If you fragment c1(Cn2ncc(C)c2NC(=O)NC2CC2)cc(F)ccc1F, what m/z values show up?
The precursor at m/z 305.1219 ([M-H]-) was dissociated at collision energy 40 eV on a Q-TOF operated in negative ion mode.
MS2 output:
79.032[3]
134.042[10]
148.056[2]
158.042[18]
172.053[2]
172.057[3]
173.053[2]
174.073[92]
175.066[5]
186.047[81]
187.054[26]
200.064[38]
202.079[100]
Ion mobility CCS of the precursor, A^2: 170.2
